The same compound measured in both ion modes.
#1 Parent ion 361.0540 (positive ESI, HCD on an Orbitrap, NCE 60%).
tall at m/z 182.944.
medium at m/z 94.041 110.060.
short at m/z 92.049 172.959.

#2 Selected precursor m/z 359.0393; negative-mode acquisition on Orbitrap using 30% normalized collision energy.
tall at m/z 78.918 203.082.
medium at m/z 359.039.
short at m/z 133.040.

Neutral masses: 360.0467 from 361.0540 as [M+H]+, 360.0466 from 359.0393 as [M-H]-.
Give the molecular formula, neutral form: C17H17BrN2O2
Fragmentation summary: from the [M+H]+ precursor, 182.944 C7H4BrO+; 92.049 C6H6N+
Chemical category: Anilides
Can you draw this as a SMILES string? CCCC(=O)Nc1cccc(NC(=O)c2ccccc2Br)c1
